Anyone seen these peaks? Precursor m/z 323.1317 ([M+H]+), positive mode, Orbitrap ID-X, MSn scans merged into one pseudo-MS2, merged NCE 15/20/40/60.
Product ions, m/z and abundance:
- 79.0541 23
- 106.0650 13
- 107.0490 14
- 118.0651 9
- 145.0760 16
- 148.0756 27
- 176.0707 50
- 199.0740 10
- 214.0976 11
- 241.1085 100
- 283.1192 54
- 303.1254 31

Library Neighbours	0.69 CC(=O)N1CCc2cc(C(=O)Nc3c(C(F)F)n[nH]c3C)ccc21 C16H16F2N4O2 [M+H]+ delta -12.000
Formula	C15H16F2N4O2
Fragments	303.1254 C15H16FN4O2+; 283.1192 C15H15N4O2+; 241.1085 C13H13N4O+; 176.0707 C10H10NO2+; 148.0756 C9H10NO+
Groups	amide; benzene ring; pyrazole
Name	N-[5-(difluoromethyl)-1-methyl-1H-pyrazol-4-yl]-3-acetamido-4-methylbenzamide
Smiles	CC(=O)Nc1cc(C(=O)Nc2cnn(C)c2C(F)F)ccc1C
